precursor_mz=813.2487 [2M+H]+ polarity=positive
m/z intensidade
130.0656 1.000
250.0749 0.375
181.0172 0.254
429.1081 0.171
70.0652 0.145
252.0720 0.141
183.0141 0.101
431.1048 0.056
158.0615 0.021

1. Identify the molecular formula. C22H19ClN4O2
2. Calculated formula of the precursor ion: C44H39Cl2N8O4+
3. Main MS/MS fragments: 250.0749 C12H13ClN3O+; 181.0172 C8H6ClN2O+; 130.0656 C9H8N+; 70.0652 C4H8N+
4. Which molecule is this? N-{[5-(2-chlorophenyl)-1,3,4-oxadiazol-2-yl]methyl}-N-cyclopropyl-2-(1H-indol-3-yl)acetamide
5. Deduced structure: O=C(Cc1c[nH]c2ccccc12)N(Cc1nnc(-c2ccccc2Cl)o1)C1CC1
6. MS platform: Bruker timsTOF Pro 2
7. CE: 60 eV
8. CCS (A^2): 269.0
